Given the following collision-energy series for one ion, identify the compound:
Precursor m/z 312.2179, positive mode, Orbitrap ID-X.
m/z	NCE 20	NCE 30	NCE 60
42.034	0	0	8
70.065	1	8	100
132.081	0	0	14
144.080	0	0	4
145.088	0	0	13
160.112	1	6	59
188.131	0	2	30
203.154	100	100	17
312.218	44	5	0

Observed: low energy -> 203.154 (C13H19N2+) base peak; high energy -> 70.065 (C4H8N+) base peak.
1. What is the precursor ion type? [M+H]+
2. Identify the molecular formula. C18H25N5
3. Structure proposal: Cc1cccc(N2CCN(Cc3nnc4n3CCC4)CC2)c1C
